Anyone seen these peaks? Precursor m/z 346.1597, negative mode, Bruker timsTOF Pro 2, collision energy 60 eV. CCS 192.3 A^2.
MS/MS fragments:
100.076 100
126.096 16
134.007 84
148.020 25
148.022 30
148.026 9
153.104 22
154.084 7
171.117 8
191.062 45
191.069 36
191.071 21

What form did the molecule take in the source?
[M-H]-
Give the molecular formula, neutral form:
C18H25N3O2S
Structural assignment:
CC(NC(=O)C(C)(C)C)C(=O)NCCCc1nc2ccccc2s1
What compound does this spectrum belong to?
N-[3-(1,3-benzothiazol-2-yl)propyl]-2-(2,2-dimethylpropanamido)propanamide
